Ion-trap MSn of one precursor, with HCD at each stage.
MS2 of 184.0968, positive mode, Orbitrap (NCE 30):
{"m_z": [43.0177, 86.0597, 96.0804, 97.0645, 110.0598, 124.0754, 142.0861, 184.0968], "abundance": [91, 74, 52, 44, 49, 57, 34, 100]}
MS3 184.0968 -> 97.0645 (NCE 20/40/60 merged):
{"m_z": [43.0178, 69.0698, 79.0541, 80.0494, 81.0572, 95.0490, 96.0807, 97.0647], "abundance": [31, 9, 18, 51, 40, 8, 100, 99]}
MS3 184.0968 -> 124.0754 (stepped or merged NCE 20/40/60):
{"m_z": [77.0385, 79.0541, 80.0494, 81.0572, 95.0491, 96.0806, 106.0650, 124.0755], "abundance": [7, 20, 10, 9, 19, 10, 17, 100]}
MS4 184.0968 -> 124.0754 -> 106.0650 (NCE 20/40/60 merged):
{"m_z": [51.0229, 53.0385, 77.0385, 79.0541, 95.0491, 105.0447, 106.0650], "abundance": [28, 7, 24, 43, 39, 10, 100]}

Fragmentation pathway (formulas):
C9H14NO3+ -(C2H4O2)-> C7H10NO+ -(H2O)-> C7H8N+
How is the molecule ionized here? [M+H]+. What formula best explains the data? C9H13NO3. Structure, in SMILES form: Cc1noc(C)c1CC(C)C(=O)O.
